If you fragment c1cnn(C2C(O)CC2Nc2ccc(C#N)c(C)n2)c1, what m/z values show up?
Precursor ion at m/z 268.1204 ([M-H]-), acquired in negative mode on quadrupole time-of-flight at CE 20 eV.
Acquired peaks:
[250.110,58] <C14H12N5->
[224.095,3] <C12H10N5->
[223.099,4] <C13H11N4->
[182.072,5] <C11H8N3->
[158.073,14] <C9H8N3->
[143.048,5]
[132.056,100] <C7H6N3->
[91.031,3] <C5H3N2->
